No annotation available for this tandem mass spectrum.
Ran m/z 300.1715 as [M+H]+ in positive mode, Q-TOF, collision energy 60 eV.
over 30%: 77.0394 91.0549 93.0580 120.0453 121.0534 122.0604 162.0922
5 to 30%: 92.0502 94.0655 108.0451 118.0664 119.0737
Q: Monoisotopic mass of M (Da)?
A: 299.1634
Q: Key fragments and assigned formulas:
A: 162.0922 C10H12NO+, 122.0604 C7H8NO+, 121.0534 C7H7NO+, 120.0453 C7H6NO+, 91.0549 C7H7+
Q: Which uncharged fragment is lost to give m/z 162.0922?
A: C7H10N2O
Q: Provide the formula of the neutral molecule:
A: C17H21N3O2
Q: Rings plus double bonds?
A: 9
Q: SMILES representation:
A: C1CC1n1c(C)cc(C(=O)NCc2ccncc2OC)c1C
